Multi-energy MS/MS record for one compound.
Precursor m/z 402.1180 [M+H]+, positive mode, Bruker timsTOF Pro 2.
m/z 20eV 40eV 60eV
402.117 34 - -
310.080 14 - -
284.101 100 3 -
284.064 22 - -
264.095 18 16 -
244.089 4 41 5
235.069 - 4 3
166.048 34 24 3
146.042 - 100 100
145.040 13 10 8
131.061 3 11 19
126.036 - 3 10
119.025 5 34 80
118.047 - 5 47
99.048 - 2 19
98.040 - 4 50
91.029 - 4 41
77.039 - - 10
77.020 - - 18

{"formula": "C19H14F3N5O2", "smiles": "N#Cc1ccc(C(=O)N2CCC(c3nc(-c4ccccc4)no3)(C(F)(F)F)C2)[nH]1", "name": "5-[3-(3-phenyl-1,2,4-oxadiazol-5-yl)-3-(trifluoromethyl)pyrrolidine-1-carbonyl]-1H-pyrrole-2-carbonitrile"}
